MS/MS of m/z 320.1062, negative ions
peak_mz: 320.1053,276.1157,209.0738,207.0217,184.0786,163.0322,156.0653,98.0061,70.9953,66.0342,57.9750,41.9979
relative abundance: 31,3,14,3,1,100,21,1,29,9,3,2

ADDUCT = [M-H]-
FORMULA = C15H19N3O3S
SMILES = CCC(C)C(NC(=O)c1sc(-n2cccc2)nc1C)C(=O)O
NAME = EiM08-09946
INSTRUMENT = Orbitrap ID-X
COLLISION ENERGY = NCE 20
